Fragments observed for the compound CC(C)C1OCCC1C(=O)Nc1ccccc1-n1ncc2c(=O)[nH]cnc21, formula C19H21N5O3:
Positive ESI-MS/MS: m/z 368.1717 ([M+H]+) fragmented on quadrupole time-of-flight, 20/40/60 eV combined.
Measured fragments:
strong (>30%): 69.0337 [C4H5O+] 228.0886 [C11H10N5O+]
medium (5-30%): 113.0967 [C7H13O+] 141.0918 [C8H13O2+] 146.0720 156.0564 173.0825 184.0511 201.0778 254.0676 [C12H8N5O2+] 350.1609 [C19H20N5O2+] 368.1721 [C19H22N5O3+]
weak (<5%): 95.0863 [C7H11+] 185.0823 [C10H9N4+] 199.0629 296.1138 [C15H14N5O2+]
